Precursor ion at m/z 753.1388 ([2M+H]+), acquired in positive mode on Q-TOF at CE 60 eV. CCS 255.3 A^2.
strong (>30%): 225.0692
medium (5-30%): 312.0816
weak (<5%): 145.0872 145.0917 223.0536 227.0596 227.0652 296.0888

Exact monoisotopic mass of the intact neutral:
376.0664
Formula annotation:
C16H16N4O3S2
Which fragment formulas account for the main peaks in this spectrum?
225.0692 C10H13N2O2S+, 223.0536 C10H11N2O2S+
Resolved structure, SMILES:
n1c(-c2cccs2)noc1CN1c2ccc(S(N)(=O)=O)cc2CC1C
